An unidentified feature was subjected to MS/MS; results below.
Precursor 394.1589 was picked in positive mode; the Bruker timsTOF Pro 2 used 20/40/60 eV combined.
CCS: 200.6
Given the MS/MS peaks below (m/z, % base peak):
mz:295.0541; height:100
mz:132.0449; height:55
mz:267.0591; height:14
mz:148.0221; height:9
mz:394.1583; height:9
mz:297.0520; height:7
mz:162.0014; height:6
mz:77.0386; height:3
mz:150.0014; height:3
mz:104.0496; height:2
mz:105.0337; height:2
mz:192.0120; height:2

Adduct [M+H]+ -> M = 394.1589 - 1.0073 = 393.1516 Da
Considering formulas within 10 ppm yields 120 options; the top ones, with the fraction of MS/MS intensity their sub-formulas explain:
C16H22F3N3O5 +1.2 ppm, 90%
C22H23N3O2S +1.3 ppm, 97%
C14H19N9O5 +1.8 ppm, 95%
C21H25ClFNO3 +2.4 ppm, 87%
C12H21F2N9O2S +2.4 ppm, 97%
Tie-break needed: C22H23N3O2S = C12H21F2N9O2S on fragment coverage. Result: C22H23N3O2S (+1.3 ppm, RDBE 13).
Subformula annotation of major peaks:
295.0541 C16H11N2O2S+, loss of C6H13N
267.0591 C15H11N2OS+, loss of C7H13NO
162.0014 C8H4NOS+, loss of C14H20N2O
77.0386 C6H5+, loss of C16H19N3O2S; phenyl
Answer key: N-cyclohexyl-2-[(4-oxo-3-phenyl-3,4-dihydroquinazolin-2-yl)sulfanyl]acetamide (C22H23N3O2S); SMILES O=C(CSc1nc2ccccc2c(=O)n1-c1ccccc1)NC1CCCCC1
